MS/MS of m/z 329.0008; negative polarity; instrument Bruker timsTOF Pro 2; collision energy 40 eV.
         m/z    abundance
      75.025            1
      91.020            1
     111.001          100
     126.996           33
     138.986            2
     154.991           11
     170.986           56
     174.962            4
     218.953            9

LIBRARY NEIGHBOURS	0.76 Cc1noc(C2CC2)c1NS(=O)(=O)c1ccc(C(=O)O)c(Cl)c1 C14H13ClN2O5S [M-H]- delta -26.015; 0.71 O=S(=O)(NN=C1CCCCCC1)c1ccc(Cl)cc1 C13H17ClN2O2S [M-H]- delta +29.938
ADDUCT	[M-H]-
FORMULA	C12H11ClN2O5S
FRAGMENTS	154.991 C7H4ClO2-, 126.996 C6H4ClO-, 111.001 C6H4Cl-
RDBE	8
GROUPS	carboxylic acid, sulfonamide, benzene ring, aryl chloride
SMILES	CCc1oncc1NS(=O)(=O)c1ccc(C(=O)O)c(Cl)c1
